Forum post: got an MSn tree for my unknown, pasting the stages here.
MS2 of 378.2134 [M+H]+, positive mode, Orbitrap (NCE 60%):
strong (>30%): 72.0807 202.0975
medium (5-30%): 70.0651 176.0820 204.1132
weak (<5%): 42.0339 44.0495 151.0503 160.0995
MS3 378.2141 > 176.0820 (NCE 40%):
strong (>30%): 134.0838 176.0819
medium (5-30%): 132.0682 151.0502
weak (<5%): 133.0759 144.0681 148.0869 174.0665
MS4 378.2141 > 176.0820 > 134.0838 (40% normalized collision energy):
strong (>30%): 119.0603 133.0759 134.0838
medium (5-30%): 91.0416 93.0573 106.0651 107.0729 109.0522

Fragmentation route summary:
C18H28N5O4+ -(C9H18N2O3)-> C9H10N3O+ -(CNO)-> C8H10N2+
Q: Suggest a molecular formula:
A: C18H27N5O4
Q: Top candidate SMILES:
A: COC(=O)C1CN(C(=O)NCc2ccnc(N3CCN(C)CC3)c2)CCO1
